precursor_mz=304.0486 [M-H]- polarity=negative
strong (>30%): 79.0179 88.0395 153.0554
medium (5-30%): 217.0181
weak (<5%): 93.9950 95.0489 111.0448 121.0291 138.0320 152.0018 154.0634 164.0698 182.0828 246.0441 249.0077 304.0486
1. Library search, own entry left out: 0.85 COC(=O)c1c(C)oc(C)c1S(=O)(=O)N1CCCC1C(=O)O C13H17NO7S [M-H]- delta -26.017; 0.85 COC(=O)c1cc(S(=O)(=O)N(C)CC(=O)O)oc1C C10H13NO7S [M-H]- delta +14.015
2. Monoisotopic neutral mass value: 305.0569
3. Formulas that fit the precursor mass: C11H15NO7S (-3.4 ppm), C9H14F3NO5S (+4.6 ppm), C11H19Cl2F2NS (-8.1 ppm), C8H12FN7OS2 (+9.8 ppm); 59 CHNOPSFCl formulas within 10 ppm
4. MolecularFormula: C11H15NO7S
5. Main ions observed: 217.0181 C8H9O5S-; 153.0554 C8H9O3-; 88.0395 C3H6NO2-
6. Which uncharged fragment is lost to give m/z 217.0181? C3H5NO2
7. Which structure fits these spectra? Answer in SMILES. COC(=O)c1c(C)oc(C)c1S(=O)(=O)N(C)CC(=O)O
8. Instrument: Bruker timsTOF Pro 2
9. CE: stepped 20/40/60 eV
10. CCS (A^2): 171.5
